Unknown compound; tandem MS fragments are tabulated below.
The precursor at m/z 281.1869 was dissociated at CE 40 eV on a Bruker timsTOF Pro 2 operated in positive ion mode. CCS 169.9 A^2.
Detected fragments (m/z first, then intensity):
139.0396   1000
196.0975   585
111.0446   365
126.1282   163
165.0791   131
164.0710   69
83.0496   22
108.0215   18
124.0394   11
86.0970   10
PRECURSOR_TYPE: [M+H]+. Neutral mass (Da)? 280.1787. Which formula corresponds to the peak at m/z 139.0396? C7H7O3+. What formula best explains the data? C15H24N2O3. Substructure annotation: amide, methoxy, tertiary amine, piperidine, furan. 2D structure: COCc1ccc(C(=O)NC(C)CN2CCCCC2)o1.
